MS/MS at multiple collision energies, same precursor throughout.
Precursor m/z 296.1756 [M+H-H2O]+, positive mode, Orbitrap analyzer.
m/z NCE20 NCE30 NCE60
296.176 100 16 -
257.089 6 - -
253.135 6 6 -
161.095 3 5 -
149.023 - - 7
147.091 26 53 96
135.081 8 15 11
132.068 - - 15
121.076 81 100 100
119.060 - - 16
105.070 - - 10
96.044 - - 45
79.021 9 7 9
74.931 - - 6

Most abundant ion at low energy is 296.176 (C18H22N3O+); at high energy it is 121.076 (C7H9N2+).
1. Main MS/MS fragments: 147.091 C9H11N2+; 135.081 C9H11O+; 132.068 C8H8N2+; 121.076 C7H9N2+; 119.060 C7H7N2+; 105.070 C8H9+
2. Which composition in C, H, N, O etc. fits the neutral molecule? C18H23N3O2
3. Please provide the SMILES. COc1ccc(C(O)CN2CCN(c3ccccn3)CC2)cc1
4. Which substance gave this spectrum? 1-(4-METHOXYPHENYL)-2-[4-(PYRIDIN-2-YL)PIPERAZIN-1-YL]ETHAN-1-OL
